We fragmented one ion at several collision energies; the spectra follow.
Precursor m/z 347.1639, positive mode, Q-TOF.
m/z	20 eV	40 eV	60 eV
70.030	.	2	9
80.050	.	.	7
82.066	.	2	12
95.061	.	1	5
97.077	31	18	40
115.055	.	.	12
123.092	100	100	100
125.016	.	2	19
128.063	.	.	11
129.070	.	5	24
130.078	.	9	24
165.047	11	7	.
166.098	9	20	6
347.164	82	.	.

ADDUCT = [M+H]+
FRAGMENTS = 166.098 C8H12N3O+; 165.047 C10H10Cl+; 130.078 C10H10+; 129.070 C10H9+; 128.063 C10H8+; 125.016 C7H6Cl+; 123.092 C7H11N2+; 115.055 C9H7+
FORMULA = C18H23ClN4O
SMILES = Cc1nn(C)cc1C(C)NC(=O)NC(c1ccc(Cl)cc1)C1CC1
